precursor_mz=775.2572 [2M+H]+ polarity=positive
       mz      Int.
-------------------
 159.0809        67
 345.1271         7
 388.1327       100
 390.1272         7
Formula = C19H21N3O4S
Precursor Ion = C38H43N6O8S2+
Smiles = Cc1ccc2c(c1)OC1(C)CC2NC(=O)N1Cc1ccc(S(N)(=O)=O)cc1
Instrument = Bruker timsTOF Pro 2
Collision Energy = 40 eV
Ccs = 263.4
